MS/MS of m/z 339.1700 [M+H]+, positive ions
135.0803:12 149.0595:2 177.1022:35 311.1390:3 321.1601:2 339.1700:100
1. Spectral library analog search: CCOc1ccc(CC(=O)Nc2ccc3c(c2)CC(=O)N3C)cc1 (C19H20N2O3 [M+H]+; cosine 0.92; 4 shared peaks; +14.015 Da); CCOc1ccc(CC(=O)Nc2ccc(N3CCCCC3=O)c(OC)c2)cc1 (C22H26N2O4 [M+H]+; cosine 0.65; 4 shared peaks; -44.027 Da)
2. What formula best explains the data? C20H22N2O3
3. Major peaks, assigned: 311.1390 C18H19N2O3+, 177.1022 C10H13N2O+, 135.0803 C9H11O+
4. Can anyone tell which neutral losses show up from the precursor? C2H4 (ethylene) to 311.1390
5. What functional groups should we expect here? amide; lactam; benzene ring
6. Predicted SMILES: CCOc1ccc(CC(=O)Nc2cccc(N3CCCC3=O)c2)cc1
7. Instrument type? Orbitrap ID-X
8. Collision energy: NCE 20%
